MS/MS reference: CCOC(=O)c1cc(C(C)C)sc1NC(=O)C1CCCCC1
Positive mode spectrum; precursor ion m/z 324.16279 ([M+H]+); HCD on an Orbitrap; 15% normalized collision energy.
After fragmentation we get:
83.08535(45) "C6H11+",
111.08030(15) "C7H11O+",
168.04788(16) "C8H10NOS+",
214.08977(13) "C10H16NO2S+",
278.12131(100) "C15H20NO2S+",
324.16260(8) "C17H26NO3S+"
